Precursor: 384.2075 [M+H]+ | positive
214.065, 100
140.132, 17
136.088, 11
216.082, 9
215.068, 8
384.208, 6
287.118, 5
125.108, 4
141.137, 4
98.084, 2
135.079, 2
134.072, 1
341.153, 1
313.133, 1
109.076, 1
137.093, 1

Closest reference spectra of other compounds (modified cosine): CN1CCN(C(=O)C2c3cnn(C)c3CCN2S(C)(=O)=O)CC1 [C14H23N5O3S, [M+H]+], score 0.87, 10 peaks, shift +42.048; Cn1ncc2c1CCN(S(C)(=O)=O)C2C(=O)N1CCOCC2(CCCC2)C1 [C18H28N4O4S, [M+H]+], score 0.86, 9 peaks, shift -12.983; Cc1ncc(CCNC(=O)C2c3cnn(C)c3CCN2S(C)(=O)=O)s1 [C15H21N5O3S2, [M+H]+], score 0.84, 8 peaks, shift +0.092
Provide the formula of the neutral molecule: C17H29N5O3S
Major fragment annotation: 287.118 C11H19N4O3S+, 140.132 C8H16N2+, 136.088 C7H10N3+
SMILES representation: CC(C)N1CCCN(C(=O)C2c3cnn(C)c3CCN2S(C)(=O)=O)CC1
MS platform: Bruker timsTOF Pro 2
Energy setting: 40 eV
CCS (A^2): 183.7
